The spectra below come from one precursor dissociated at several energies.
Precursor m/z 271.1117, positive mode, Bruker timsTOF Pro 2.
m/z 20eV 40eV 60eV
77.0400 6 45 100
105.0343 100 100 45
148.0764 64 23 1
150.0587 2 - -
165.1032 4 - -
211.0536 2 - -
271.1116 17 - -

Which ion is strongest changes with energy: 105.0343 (C7H5O+) at the low end, 77.0400 (C6H5+) at the high end.
Q: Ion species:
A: [M+H]+
Q: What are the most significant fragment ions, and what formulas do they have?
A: 148.0764 C9H10NO+; 105.0343 C7H5O+; 77.0400 C6H5+
Q: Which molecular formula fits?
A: C12H18N2O3S
Q: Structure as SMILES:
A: CC(C)S(=O)(=O)NCCNC(=O)c1ccccc1
